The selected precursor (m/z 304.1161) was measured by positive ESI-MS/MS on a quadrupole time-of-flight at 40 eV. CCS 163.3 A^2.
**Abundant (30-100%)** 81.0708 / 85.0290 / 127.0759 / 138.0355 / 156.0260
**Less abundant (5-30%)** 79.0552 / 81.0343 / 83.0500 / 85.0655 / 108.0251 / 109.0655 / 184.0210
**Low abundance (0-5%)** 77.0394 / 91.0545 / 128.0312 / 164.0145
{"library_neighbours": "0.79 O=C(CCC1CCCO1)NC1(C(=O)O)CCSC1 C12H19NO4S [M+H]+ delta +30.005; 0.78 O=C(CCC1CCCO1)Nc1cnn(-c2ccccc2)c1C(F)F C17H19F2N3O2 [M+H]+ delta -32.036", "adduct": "[M+H]+", "candidate_formulas": "C17H18FNOS (-1.6 ppm), C14H16F3NO3 (+2.0 ppm), C17H15F2NO2 (+5.7 ppm), C9H23ClN3O4P (-8.7 ppm), C11H20F3NO3S (-9.2 ppm); 44 CHNOPSFCl formulas within 10 ppm", "formula": "C14H16F3NO3", "smiles": "O=C(CCC1CCCO1)Nc1ccc(F)cc1OC(F)F"}
